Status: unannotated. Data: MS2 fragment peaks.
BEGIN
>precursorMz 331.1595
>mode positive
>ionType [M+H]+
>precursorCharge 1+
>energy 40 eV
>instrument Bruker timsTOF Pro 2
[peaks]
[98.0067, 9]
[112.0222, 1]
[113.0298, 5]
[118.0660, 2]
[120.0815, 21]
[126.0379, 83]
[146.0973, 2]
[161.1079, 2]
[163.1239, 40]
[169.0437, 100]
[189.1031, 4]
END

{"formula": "C17H22N4OS", "rdbe": "9", "groups": "aniline nitrogen, urea, benzene ring, piperazine, thiazole", "smiles": "CC(CNC(=O)N1CCN(c2ccccc2)CC1)c1nccs1"}
